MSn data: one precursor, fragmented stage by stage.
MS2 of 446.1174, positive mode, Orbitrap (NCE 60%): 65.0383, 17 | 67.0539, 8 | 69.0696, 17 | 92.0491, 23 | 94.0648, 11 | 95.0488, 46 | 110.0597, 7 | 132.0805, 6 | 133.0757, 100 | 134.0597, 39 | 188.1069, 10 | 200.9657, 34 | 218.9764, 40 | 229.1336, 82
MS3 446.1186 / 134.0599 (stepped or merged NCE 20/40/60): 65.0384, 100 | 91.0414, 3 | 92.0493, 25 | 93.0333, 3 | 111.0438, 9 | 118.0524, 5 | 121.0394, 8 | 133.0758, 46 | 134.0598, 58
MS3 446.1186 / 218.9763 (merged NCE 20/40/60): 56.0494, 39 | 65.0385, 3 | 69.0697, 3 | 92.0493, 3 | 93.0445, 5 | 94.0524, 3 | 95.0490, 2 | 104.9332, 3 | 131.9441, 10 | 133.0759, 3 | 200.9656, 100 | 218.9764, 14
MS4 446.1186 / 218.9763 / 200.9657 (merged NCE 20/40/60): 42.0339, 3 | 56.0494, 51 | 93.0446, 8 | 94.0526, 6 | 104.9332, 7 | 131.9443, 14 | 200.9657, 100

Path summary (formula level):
C20H25BrN5O2+, minus C12H17BrN4O gives C8H8NO+
Question: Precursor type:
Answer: [M+H]+
Question: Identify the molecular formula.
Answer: C20H24BrN5O2
Question: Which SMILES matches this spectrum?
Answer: CC(=NNC(=O)c1nn(C)c(C)c1Br)c1ccc(NC(=O)C2CCCC2)cc1
